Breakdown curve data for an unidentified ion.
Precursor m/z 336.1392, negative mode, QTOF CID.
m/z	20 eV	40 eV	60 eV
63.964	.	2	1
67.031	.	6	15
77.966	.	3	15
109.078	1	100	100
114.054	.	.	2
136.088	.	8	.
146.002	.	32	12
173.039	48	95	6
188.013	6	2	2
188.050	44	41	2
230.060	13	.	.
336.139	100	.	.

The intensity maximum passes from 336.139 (C16H22N3O3S-) at low energy to 109.078 (C6H9N2-) at high energy.
1. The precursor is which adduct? [M-H]-
2. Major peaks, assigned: 230.060 C8H12N3O3S-, 188.050 C6H10N3O2S-, 173.039 C6H9N2O2S-, 146.002 C3H4N3O2S-, 109.078 C6H9N2-, 77.966 NO2S-, 67.031 C3H3N2-
3. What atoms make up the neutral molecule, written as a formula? C16H23N3O3S
4. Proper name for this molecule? N-(1-hydroxy-3-phenylbutan-2-yl)-1-(propan-2-yl)-1H-imidazole-4-sulfonamide
5. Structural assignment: c1nc(S(=O)(=O)NC(CO)C(C)c2ccccc2)cn1C(C)C
